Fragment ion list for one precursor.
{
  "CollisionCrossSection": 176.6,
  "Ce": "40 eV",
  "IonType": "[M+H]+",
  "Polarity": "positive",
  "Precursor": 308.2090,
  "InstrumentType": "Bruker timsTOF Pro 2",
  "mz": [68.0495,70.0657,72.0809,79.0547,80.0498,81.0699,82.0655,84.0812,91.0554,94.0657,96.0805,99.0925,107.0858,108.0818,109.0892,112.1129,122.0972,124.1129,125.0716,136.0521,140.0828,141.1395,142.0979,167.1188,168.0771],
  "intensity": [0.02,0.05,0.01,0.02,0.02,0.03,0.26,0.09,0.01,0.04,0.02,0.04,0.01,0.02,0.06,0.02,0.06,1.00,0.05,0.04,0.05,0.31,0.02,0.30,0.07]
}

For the [M+H]+ case the neutral comes to 308.2090 - 1.0073 = 307.2017 Da.
Exam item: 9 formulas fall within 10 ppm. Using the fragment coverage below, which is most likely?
C15H25N5O2 +2.9 ppm, 92%
C10H26ClN9 +5.7 ppm, 75%
C10H23F2N9 -8.9 ppm, 77%
Peak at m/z 167.1188: consistent with C9H15N2O+ from C15H25N5O2, impossible for C10H23F2N9.
Chosen: C15H25N5O2. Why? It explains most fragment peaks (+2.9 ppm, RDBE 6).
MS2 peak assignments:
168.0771 C7H10N3O2+, loss of C8H16N2
167.1188 C9H15N2O+, loss of C6H11N3O
141.1395 C8H17N2+, loss of C7H9N3O2
124.1129 C8H14N+, loss of C7H12N4O2
109.0892 C7H11N+, loss of C8H15N4O2
84.0812 C5H10N+, loss of C10H16N4O2
82.0655 C5H8N+, loss of C10H18N4O2
Suggested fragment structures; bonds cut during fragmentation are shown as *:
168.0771 *C(=O)Nc1cnn(CCOC)c1
167.1188 *C(=O)NC1CN(C2CC2)CC1C
141.1395 *NC1CN(C2CC2)CC1C
124.1129 *C1CN(C2CC2)CC1C
This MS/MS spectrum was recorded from C1C(C)C(NC(=O)Nc2cnn(CCOC)c2)CN1C1CC1, which has the formula C15H25N5O2.
